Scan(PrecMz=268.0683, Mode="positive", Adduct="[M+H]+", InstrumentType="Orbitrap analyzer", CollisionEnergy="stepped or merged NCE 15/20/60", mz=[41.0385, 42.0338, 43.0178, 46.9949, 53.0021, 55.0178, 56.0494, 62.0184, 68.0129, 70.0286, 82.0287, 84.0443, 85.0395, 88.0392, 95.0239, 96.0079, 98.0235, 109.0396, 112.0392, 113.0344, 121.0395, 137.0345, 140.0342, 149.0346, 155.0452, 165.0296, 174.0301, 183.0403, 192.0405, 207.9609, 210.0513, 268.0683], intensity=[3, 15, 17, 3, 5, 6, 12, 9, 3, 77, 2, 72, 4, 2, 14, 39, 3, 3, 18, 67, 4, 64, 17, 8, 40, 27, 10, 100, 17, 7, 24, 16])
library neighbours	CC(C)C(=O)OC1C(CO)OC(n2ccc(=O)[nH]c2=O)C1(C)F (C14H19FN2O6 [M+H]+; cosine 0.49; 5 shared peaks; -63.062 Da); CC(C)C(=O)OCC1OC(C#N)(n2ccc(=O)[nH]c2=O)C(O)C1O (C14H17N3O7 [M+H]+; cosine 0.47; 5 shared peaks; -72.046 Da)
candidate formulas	C9H9N5O5 (+2.5 ppm), C10H5N9O (-2.6 ppm), C7H14N3O6P (-3.7 ppm); 14 CHNOPSFCl formulas within 5 ppm
formula	C9H9N5O5
fragments	183.0403 C7H7N2O4+; 165.0296 C7H5N2O3+; 155.0452 C6H7N2O3+; 137.0345 C6H5N2O2+; 113.0344 C4H5N2O2+; 96.0079 C4H2NO2+; 95.0239 C4H3N2O+; 43.0178 C2H3O+
smiles	[N-]=[N+]=NC1(CO)OC2C(Oc3nc(=O)ccn32)C1O
